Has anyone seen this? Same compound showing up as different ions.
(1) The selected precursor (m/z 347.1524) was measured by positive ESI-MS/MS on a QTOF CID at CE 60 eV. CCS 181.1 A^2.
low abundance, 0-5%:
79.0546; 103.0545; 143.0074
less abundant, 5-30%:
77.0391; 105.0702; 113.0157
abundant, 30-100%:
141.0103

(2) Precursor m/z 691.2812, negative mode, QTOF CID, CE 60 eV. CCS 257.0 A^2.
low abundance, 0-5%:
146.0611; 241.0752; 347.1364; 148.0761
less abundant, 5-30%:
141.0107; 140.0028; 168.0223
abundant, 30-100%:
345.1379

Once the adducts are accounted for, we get 346.1451 from 347.1524 as [M+H]+, 346.1442 from 691.2812 as [2M-H]-.
Q: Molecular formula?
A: C19H23ClN2O2
Q: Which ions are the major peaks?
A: from the [M+H]+ precursor, 141.0103 C7H6ClO+; 113.0157 C6H6Cl+; 105.0702 C8H9+; 79.0546 C6H7+; 77.0391 C6H5+
Q: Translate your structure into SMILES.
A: CC(c1ccccc1)N(C)C(=O)CN(C)Cc1cc(O)ccc1Cl
